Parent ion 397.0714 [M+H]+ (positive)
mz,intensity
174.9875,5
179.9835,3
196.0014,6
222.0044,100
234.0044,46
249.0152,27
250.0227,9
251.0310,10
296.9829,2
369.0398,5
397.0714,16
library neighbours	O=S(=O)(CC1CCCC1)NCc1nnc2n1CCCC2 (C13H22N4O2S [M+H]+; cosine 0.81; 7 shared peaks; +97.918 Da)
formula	C14H16ClF3N4O2S
groups	sulfonamide, pyridine, trifluoromethyl, aryl chloride
smiles	C(CS(=O)(=O)NCc1nnc2c(Cl)cc(C(F)(F)F)cn12)C1CCC1
instrument	Bruker timsTOF Pro 2
collision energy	40 eV
ccs	187.3
